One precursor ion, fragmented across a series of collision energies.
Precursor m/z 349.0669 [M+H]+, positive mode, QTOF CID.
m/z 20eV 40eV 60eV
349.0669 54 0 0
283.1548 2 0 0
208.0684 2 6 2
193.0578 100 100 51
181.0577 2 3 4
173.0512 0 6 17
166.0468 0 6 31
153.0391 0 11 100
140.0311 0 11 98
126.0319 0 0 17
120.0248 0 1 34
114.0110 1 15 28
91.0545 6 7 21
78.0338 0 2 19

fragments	193.0578 C10H7F2N2+, 173.0512 C10H6FN2+, 114.0110 C5H5ClN+, 78.0338 C5H4N+
formula	C16H11ClF2N4O
smiles	O=C(NCc1ccn(-c2c(F)cccc2F)n1)c1ccncc1Cl
